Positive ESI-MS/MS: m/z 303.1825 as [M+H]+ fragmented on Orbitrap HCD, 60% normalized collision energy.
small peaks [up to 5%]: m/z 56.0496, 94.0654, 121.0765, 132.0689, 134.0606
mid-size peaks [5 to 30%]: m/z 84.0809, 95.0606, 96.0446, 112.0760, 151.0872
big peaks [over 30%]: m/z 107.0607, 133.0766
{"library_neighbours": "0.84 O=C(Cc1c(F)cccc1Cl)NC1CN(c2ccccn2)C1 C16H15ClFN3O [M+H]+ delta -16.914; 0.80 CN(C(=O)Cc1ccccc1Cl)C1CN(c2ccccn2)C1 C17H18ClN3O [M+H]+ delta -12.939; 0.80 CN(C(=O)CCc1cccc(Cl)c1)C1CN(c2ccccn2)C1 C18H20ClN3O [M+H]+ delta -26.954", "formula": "C16H22N4O2", "fragments": "133.0766 C8H9N2+; 112.0760 C6H10NO+; 107.0607 C6H7N2+; 96.0446 C5H6NO+; 84.0809 C5H10N+", "smiles": "CC(=O)N1CCC(C(=O)NC2CN(c3ccccn3)C2)CC1"}
